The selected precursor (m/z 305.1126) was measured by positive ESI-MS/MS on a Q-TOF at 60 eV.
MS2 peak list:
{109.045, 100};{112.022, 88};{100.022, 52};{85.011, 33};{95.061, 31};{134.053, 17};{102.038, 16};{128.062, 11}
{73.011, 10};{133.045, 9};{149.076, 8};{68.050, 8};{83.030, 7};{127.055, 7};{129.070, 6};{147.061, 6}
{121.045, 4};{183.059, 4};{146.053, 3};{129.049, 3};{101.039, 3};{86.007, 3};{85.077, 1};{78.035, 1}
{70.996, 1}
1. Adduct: [M+H]+
2. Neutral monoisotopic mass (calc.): 304.1046
3. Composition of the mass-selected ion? C16H18FN2OS+
4. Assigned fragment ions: 134.053 C9H7F+; 128.062 C10H8+; 112.022 C5H6NS+; 109.045 C7H6F+; 100.022 C4H6NS+
5. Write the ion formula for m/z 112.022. C5H6NS+
6. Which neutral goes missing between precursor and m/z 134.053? C7H11N2OS
7. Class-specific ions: 109.045 = fluorobenzyl
8. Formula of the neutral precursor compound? C16H17FN2OS
9. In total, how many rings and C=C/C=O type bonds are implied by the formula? 9
10. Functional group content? amide; benzene ring; thiazole; aryl fluoride
11. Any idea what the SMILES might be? Cc1ncsc1CNC(=O)C1CC(c2ccc(F)cc2)C1
